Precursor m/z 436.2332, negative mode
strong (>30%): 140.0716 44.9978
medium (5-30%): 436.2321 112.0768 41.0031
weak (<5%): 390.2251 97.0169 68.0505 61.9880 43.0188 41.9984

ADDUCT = [M+HCOO]-
FORMULA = C22H33NO5
RDBE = 7
NP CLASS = Terpenoids > Sesquiterpenoids
NAME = Purpuride
SMILES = O(C(=O)C(NC(C)=O)C(C)C)C1CCC(C)(C)C2CCC3=C(COC3=O)C12C
INSTRUMENT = Orbitrap ID-X, MSn scans merged into one pseudo-MS2
COLLISION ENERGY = stepped or merged NCE 15/20/40/60
